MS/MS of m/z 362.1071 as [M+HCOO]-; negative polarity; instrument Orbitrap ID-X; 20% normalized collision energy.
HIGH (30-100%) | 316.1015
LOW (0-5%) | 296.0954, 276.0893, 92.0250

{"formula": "C15H13F2N5O", "precursor_ion": "C16H14F2N5O3-", "fragments": "316.1015 C15H12F2N5O-", "smiles": "Cc1nn(-c2ccccc2)cc1C(=O)Nc1cnn(C(F)F)c1", "name": "N-[1-(difluoromethyl)-1H-pyrazol-4-yl]-3-methyl-1-phenyl-1H-pyrazole-4-carboxamide"}
